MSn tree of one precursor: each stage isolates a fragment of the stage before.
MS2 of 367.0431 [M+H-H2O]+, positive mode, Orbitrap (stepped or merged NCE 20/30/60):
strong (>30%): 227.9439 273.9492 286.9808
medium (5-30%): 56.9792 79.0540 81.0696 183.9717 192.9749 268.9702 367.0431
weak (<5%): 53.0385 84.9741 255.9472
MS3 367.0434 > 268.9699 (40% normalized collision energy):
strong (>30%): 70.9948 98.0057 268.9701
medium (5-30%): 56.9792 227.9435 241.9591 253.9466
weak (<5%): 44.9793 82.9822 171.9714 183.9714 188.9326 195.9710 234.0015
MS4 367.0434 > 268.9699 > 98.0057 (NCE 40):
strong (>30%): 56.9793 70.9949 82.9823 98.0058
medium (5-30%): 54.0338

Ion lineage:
C17H17Cl2N2OS+ -(C6H10O)-> C11H7Cl2N2S+
What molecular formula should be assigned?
C17H18Cl2N2O2S
Give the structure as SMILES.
CN(CC1(O)CCCC1)C(=O)c1csc(-c2ccc(Cl)cc2Cl)n1
